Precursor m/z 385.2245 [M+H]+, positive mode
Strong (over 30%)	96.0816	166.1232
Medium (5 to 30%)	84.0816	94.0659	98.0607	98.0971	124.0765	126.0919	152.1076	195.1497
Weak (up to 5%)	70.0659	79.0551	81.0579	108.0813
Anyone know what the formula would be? C21H28N4O3
Translate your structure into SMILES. COc1cc(-c2noc(CN3CCC(C(=O)N4CCCC4)CC3)n2)ccc1C
MS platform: Bruker timsTOF Pro 2
Collision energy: 60 eV
CCS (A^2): 205.7
